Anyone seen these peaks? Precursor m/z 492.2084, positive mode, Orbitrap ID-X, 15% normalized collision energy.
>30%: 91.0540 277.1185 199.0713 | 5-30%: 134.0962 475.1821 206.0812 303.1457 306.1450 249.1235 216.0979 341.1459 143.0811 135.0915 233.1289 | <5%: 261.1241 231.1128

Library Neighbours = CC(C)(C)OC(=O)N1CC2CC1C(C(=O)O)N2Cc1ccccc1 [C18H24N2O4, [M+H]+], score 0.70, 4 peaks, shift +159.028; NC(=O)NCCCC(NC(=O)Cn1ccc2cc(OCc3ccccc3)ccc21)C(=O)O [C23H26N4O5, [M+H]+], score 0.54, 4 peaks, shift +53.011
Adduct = [M+H]+
Formula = C22H29N5O8
Diagnostic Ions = 91.0540 = benzyl/tropylium
Smiles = CCOC(=O)C=CC(=O)N(CC(N)=O)NC(=O)C(C)NC(=O)C(C)NC(=O)OCc1ccccc1
